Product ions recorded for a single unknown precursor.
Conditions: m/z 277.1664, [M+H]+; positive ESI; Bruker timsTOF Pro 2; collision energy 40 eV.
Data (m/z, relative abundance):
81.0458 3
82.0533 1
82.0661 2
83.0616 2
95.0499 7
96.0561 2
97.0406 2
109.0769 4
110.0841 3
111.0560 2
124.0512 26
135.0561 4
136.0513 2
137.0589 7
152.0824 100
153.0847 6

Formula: C14H20N4O2
Smiles: CCc1nn(C)cc1NC(=O)N(C)C(C)c1ccco1
